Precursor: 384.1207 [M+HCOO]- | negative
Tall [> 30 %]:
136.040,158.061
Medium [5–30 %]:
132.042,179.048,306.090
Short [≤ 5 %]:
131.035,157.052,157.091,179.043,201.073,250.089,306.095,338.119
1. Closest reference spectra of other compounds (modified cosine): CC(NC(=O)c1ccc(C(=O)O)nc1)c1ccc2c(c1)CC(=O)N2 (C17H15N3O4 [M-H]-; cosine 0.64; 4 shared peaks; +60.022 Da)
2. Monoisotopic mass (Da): 339.1219
3. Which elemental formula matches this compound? C18H17N3O4
4. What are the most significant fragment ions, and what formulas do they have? 306.090 C17H12N3O3-, 179.048 C8H7N2O3-, 158.061 C10H8NO-, 136.040 C7H6NO2-
5. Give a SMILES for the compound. Cc1cc([N+](=O)[O-])ccc1C(=O)NC(C)c1ccc2c(c1)CC(=O)N2
6. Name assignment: 2-methyl-4-nitro-N-[1-(2-oxo-2,3-dihydro-1H-indol-5-yl)ethyl]benzamide
7. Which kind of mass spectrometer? Bruker timsTOF Pro 2
8. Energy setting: 40 eV
9. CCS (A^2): 263.0
